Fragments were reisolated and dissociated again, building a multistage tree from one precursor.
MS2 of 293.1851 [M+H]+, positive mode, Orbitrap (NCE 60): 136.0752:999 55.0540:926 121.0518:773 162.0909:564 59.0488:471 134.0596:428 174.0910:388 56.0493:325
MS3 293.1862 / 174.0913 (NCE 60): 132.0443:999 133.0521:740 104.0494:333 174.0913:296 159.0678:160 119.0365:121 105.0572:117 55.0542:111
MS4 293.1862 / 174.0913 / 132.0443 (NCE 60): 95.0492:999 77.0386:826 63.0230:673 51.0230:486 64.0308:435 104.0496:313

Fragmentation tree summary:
C16H25N2O3+, minus C5H13NO2 gives C11H12NO+, minus C3H6 gives C8H6NO+
formula	C16H24N2O3
smiles	COc1ccccc1N1CCC(NC(=O)C(C)OC)CC1
